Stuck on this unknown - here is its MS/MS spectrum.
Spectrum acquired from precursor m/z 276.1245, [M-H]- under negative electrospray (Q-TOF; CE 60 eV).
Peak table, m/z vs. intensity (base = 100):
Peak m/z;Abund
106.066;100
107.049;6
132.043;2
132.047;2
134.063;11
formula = C15H19NO4
smiles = Cc1cc(NC(=O)C2(C)CCOCC2)ccc1C(=O)O
name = 2-methyl-4-(4-methyloxane-4-amido)benzoic acid
